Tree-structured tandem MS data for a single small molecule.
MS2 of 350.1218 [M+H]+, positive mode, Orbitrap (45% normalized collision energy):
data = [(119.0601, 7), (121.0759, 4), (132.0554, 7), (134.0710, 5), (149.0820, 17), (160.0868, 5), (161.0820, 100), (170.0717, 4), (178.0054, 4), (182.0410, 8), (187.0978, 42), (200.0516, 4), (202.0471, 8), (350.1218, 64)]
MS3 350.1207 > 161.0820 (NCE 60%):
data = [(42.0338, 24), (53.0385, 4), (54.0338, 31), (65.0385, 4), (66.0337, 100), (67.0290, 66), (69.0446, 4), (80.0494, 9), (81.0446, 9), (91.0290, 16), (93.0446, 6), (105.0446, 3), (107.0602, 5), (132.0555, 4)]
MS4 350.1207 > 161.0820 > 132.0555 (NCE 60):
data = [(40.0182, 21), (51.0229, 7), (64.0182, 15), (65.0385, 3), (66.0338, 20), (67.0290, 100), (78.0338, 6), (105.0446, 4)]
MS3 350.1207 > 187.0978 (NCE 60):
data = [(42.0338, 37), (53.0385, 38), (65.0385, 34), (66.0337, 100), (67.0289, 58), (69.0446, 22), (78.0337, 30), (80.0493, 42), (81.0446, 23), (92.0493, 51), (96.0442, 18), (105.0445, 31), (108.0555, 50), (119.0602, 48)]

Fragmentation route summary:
C16H15F3N5O+ -(C8H6F3NO)-> C8H9N4+ -(CH3N)-> C7H6N3+
C16H15F3N5O+ -(C6H4F3NO)-> C10H11N4+
1. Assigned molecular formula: C16H14F3N5O
2. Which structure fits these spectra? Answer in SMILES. Cc1cc(N2CC(Oc3ccnc(C(F)(F)F)c3)C2)n2nccc2n1
